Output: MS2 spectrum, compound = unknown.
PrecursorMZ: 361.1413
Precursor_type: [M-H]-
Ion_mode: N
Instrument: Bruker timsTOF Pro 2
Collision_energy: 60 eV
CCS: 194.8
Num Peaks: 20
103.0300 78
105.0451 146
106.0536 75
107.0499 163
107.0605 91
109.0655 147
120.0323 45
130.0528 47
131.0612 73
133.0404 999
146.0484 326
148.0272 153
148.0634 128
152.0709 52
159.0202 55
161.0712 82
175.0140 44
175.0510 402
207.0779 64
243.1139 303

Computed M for [M-H]-: 361.1413 + 1.0073 = 362.1486
89 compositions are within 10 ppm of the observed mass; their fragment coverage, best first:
C16H22ClF3N4 +0.2 ppm, 100%
C14H19ClN10 +0.9 ppm, 100%
C19H18N6O2 -1.5 ppm, 100%
C14H18F4N6O +2.1 ppm, 100%
C18H22N2O6 +2.2 ppm, 100%
Tied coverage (C18H22N2O6 / C14H19ClN10). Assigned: C18H22N2O6 | +2.2 ppm | RDBE 9
Annotated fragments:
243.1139 C14H15N2O2-, loss of C4H6O4
175.0510 C9H7N2O2-, loss of C9H14O4
161.0712 C9H9N2O-, loss of C9H12O5
146.0484 C8H6N2O-, loss of C10H15O5
133.0404 C7H5N2O-, loss of C11H16O5
109.0655 C7H9O-, loss of C11H12N2O5
107.0605 C6H7N2-, loss of C12H14O6
107.0499 C7H7O-, loss of C11H14N2O5
105.0451 C6H5N2-, loss of C12H16O6
Fragment-to-structure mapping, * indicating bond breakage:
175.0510 *Nc1ccc(N2CCOC2=O)c(*)c1
107.0499 *c1ccc(*)c(OC)c1
We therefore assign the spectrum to COc1cc(NC(=O)CC2(C(=O)O)CCCC2)ccc1N1CCOC1=O, a compound of formula C18H22N2O6.
Similar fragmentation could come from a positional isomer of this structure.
